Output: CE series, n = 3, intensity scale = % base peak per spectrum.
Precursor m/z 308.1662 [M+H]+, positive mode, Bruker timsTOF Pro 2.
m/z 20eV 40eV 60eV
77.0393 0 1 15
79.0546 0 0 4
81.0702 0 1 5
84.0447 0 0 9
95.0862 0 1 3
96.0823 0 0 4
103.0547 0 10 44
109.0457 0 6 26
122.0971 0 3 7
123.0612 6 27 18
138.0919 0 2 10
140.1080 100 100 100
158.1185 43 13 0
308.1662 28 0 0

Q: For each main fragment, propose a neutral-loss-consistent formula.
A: 158.1185 C8H16NO2+, 140.1080 C8H14NO+, 123.0612 C8H8F+, 109.0457 C7H6F+, 103.0547 C8H7+
Q: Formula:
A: C17H22FNO3
Q: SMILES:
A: O=C(O)CCC1CCCCN1C(=O)CCc1ccccc1F
